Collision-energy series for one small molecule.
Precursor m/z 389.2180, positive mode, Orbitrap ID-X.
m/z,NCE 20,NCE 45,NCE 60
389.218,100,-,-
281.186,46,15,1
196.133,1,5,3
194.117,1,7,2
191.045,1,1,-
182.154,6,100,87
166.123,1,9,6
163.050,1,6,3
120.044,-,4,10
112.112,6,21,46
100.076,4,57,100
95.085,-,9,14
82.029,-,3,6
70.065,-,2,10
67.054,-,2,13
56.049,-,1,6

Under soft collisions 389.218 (C20H29N4O4+) leads; under hard collisions 100.076 (C5H10NO+) leads.
- Fragmented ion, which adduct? [M+H]+
- Peak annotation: 182.154 C11H20NO+; 112.112 C7H14N+; 100.076 C5H10NO+; 95.085 C7H11+; 70.065 C4H8N+; 67.054 C5H7+
- Which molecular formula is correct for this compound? C20H28N4O4
- Structure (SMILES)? O=C(CCc1nc(-c2ccco2)no1)N1CCC(CCN2CCOCC2)CC1
